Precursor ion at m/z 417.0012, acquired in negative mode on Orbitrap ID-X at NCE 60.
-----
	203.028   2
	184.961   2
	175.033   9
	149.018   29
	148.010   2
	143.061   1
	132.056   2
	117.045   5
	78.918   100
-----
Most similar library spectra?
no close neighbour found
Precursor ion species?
[M-H]-
Anyone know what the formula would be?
C17H15BrN4O2S
Key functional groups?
amide; phenol; thioether; benzene ring; imidazole; aryl bromide
Proposed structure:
O=C(NN=Cc1cc(Br)ccc1O)C(C)Sc1nc2ccccc2[nH]1
Name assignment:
KH7
